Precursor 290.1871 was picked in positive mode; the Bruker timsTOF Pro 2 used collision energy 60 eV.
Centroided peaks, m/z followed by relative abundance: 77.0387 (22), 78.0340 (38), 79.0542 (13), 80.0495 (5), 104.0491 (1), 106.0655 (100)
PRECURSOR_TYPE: [M+H]+
Give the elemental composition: C16H23N3O2
Structure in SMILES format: CCc1cccnc1C(=O)N1CCCC(CC(N)=O)CC1
